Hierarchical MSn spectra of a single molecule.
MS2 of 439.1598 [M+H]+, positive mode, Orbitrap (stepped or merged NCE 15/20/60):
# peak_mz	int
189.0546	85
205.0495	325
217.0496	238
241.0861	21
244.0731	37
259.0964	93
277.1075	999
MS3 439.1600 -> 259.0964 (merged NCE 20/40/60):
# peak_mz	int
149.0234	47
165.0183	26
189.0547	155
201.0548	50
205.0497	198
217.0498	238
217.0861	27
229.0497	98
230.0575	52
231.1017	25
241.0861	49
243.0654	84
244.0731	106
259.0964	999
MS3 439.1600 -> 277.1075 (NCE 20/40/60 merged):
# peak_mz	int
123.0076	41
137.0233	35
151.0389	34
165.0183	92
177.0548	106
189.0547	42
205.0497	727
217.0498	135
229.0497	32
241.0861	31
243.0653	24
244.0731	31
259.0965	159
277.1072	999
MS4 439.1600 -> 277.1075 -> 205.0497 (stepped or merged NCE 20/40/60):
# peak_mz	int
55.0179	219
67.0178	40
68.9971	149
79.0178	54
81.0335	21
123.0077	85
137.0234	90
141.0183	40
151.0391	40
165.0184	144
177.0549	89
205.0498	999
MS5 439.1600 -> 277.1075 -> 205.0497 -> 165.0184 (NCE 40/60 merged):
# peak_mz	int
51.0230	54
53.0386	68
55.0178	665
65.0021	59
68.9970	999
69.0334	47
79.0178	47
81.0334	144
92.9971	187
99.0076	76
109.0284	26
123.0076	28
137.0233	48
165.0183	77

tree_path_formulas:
C21H27O10+ -(C6H12O6)-> C15H15O4+
C21H27O10+ -(C6H10O5)-> C15H17O5+ -(C4H8O)-> C11H9O4+ -(C3H4)-> C8H5O4+
Elemental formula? C21H26O10
Can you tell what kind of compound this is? Benzopyrans / 1-benzopyrans
What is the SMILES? Cc1cc(=O)c2c(O)c3c(cc2o1)OC(C(C)(C)OC1OC(CO)C(O)C(O)C1O)C3
What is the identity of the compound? Monnieriside g
Which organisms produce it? Cnidium monnieri
